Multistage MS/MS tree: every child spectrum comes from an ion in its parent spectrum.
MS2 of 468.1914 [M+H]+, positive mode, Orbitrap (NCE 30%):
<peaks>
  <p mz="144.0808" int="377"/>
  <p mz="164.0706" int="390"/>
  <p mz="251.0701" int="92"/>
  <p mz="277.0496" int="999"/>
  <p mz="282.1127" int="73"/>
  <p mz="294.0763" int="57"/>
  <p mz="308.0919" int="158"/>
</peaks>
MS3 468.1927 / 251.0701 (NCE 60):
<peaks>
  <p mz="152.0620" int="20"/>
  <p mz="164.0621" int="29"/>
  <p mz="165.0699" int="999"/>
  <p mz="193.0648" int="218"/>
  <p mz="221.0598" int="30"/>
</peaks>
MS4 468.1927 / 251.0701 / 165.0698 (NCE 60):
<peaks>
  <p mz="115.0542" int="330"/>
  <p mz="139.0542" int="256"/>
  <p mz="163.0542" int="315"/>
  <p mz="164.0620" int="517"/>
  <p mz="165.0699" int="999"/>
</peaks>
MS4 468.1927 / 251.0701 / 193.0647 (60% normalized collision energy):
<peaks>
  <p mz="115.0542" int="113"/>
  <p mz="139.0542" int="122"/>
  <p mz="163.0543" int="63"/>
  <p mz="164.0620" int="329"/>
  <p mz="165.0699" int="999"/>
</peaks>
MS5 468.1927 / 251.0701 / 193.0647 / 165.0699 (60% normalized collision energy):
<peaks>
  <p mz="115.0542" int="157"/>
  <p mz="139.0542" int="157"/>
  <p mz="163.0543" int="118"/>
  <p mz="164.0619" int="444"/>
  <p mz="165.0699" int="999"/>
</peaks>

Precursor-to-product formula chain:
C28H26N3O4+, minus C12H15N3O gives C16H11O3+, minus C2H2O2 gives C14H9O+, minus CO gives C13H9+
Question: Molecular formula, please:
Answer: C28H25N3O4
Question: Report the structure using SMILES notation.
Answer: CN1C(=O)c2ccccc2C(C(=O)NCCc2c[nH]c3ccccc23)C1c1ccc2c(c1)OCO2
